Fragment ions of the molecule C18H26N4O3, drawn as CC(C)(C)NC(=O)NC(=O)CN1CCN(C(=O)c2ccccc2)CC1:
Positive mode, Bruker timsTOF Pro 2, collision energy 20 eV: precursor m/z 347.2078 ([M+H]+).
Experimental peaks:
74.0961	5	C4H12N+
105.0338	14	C7H5O+
203.1181	5	C12H15N2O+
248.1395	17	C13H18N3O2+
274.1189	100	C14H16N3O3+
347.2086	3	C18H27N4O3+
CCS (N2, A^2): 194.7
